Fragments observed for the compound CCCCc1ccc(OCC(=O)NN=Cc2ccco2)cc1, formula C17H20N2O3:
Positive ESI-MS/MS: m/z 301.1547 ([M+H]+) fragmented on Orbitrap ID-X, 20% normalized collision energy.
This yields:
mz[111.0551]=40
mz[123.0551]=76
mz[151.0500]=100
mz[152.0578]=8
mz[163.1115]=42
mz[229.1222]=16
mz[283.1441]=30
mz[301.1543]=56
